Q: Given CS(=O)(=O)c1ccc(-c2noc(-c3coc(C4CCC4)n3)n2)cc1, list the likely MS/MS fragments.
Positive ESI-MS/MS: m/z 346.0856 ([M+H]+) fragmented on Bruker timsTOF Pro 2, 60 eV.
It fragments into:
150.055|1.00
122.061|0.87
122.024|0.64
93.058|0.41
94.065|0.35
94.029|0.25
120.043|0.14
77.038|0.10
Collision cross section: 192.1
